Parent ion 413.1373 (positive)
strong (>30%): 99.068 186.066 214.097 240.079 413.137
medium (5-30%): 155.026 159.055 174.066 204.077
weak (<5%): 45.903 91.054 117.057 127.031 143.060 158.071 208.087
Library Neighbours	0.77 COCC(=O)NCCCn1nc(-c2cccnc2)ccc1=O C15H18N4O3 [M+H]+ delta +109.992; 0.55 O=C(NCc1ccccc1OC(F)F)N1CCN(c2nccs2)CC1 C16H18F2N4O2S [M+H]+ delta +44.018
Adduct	[M+H]+
Formula	C21H21ClN4O3
Smiles	Cc1cc(OCC(=O)NCCCn2nc(-c3ccncc3)ccc2=O)ccc1Cl
Instrument	Orbitrap ID-X
Collision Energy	merged NCE 20/30/60
